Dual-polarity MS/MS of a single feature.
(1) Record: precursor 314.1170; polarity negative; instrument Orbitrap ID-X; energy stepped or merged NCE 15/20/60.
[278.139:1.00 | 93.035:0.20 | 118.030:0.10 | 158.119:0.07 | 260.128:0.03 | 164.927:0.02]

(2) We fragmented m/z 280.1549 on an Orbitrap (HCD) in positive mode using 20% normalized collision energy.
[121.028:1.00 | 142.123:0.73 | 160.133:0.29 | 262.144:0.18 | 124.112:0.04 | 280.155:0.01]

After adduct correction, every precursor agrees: 279.1476 from 314.1170 as [M+Cl]-, 279.1476 from 280.1549 as [M+H]+.
Which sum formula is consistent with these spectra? C15H21NO4
What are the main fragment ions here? from the [M+Cl]- precursor, 158.119 C8H16NO2-; 118.030 C7H4NO-; 93.035 C6H5O-
What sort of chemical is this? Benzene and substituted derivatives / Benzoic acids and derivatives
Exam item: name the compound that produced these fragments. Salcaprozic acid
Predicted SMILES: O=C(O)CCCCCCCNC(=O)c1ccccc1O
